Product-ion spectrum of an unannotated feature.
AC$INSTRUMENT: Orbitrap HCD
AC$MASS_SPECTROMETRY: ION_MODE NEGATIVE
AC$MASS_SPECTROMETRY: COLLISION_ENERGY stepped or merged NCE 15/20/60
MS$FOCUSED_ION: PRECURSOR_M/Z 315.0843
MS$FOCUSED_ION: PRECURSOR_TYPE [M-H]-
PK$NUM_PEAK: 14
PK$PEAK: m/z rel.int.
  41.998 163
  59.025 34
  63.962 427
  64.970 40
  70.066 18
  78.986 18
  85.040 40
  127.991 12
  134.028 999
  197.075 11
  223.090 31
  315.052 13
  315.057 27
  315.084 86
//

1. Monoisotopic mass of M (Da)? 316.0915
2. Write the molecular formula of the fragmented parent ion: C13H19N2O3S2-
3. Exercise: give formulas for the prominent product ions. 134.028 C4H8NO2S-; 85.040 C3H5N2O-; 64.970 HO2S-; 63.962 O2S-; 41.998 CNO-
4. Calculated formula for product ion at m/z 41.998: CNO-
5. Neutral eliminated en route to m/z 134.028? C9H11NOS
6. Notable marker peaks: 41.998 = cyanate
7. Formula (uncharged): C13H20N2O3S2
8. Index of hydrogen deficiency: 5
9. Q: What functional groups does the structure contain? sulfone; urea; thiophene
10. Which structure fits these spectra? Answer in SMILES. Cc1ccc(CC(C)NC(=O)N2CCS(=O)(=O)CC2)s1
11. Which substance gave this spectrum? N-[1-(5-methylthiophen-2-yl)propan-2-yl]-1,1-dioxo-1lambda6-thiomorpholine-4-carboxamide
